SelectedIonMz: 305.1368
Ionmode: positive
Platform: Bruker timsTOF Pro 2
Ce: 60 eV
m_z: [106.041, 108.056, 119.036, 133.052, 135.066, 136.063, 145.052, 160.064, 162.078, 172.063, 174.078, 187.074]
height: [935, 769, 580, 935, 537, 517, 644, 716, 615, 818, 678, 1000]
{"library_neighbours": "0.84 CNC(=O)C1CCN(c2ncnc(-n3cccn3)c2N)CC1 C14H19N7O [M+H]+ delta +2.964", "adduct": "[M+H]+", "neutral_mass": "304.1284", "formula": "C13H16N6O3", "fragments": "174.078 C8H8N5+; 172.063 C8H6N5+; 162.078 C7H8N5+; 160.064 C7H6N5+; 145.052 C7H5N4+; 133.052 C6H5N4+; 119.036 C5H3N4+; 106.041 C5H4N3+", "smiles": "c1ccn(-c2ncnc(N3CCOC(CC(=O)O)C3)c2N)n1", "name": "2-{4-[5-amino-6-(1H-pyrazol-1-yl)pyrimidin-4-yl]morpholin-2-yl}acetic acid"}
